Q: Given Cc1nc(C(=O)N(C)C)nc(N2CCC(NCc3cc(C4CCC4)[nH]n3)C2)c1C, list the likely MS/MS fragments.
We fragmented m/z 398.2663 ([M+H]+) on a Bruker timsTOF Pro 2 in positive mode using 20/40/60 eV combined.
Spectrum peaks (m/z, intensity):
398.2667 999 C21H32N7O+ / 264.1825 951 C13H22N5O+ / 163.0984 275 C8H11N4+ / 107.0606 197 C6H7N2+
247.1560 166 C13H19N4O+ / 135.0922 145 C8H11N2+ / 174.1032 122 C10H12N3+ / 191.1300 116 C10H15N4+
219.1247 107 C11H15N4O+ / 134.0728 40 C7H8N3+ / 77.0386 39 / 157.0766 39 C10H9N2+
236.1503 37 C11H18N5O+ / 146.0724 37 C8H8N3+ / 195.1245 35 C9H15N4O+ / 147.0888 33
